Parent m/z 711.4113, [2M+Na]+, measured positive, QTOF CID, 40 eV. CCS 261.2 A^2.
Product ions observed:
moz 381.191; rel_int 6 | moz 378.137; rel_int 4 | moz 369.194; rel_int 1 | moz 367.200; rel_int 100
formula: C20H28N2O3
rdbe: 8
